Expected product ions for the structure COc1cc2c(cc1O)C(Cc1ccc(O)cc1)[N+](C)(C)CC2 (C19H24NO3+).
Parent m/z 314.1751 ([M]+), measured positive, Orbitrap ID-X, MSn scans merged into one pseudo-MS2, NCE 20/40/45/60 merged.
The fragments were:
strong (>30%): 58.065 [C3H8N+] 107.049 [C7H7O+] 314.175 [C19H24NO3+]
medium (5-30%): 51.023 [C4H3+] 89.039 [C7H5+] 95.049 [C6H7O+] 115.054 [C9H7+] 145.065 [C10H9O+] 152.062 163.054 [C13H7+] 237.091 [C16H13O2+] 269.117 [C17H17O3+]
